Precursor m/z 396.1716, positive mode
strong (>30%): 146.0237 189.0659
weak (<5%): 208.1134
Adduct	[M+H]+
Candidate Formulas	C20H24F3N3S (+0.1 ppm), C22H22FN3O3 (-0.5 ppm), C22H25ClF3N (+4.0 ppm); 48 CHNOPSFCl formulas within 5 ppm
Formula	C22H22FN3O3
Fragments	189.0659 C10H9N2O2+, 146.0237 C8H4NO2+
Class	Organic oxygen compounds > Organooxygen compounds > Carbonyl compounds
Groups	ketone, tertiary amine, benzene ring, piperidine, pyrimidine, aryl fluoride
Name	Ketanserin
Smiles	O=C(c1ccc(F)cc1)C1CCN(CCn2c(=O)[nH]c3ccccc3c2=O)CC1
Instrument	Orbitrap ID-X
Collision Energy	NCE 45%
